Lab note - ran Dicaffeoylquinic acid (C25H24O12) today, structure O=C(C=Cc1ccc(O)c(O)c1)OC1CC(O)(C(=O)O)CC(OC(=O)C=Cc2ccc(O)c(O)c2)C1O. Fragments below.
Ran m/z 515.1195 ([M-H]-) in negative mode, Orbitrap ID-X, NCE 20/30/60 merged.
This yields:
135.044:436[C8H7O2-] 161.024:54[C9H5O3-] 173.045:31[C7H9O5-] 179.034:401[C9H7O4-] 191.055:825[C7H11O6-] 353.087:999[C16H17O9-]
